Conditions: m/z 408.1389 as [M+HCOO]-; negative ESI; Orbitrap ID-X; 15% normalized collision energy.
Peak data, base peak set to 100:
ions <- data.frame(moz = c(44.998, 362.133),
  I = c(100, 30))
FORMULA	C21H21N3OS
FRAGMENTS	362.133 C21H20N3OS-
SMILES	CCC(C(=O)Nc1cccc(-c2cn3c(n2)SCC3)c1)c1ccccc1
